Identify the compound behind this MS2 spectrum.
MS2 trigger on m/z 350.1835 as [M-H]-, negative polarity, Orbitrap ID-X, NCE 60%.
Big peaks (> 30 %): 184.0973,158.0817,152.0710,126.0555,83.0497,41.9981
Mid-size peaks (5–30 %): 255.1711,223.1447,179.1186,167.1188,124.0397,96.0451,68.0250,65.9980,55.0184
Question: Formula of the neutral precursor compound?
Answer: C16H25N5O4
Question: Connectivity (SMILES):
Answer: COC1(C(=O)NC2CCN(C(=O)c3cn[nH]n3)C(C)C2)CCCOC1
